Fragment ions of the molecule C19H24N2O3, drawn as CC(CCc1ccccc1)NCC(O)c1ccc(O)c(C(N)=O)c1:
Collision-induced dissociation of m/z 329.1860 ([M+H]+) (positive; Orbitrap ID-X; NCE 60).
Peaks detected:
s (>30%)	162.0549 91.0541
m (5-30%)	165.0546 134.0600 106.0651
w (<5%)	180.0656 144.0444 135.0440 116.0495 107.0491 79.0541 65.0385
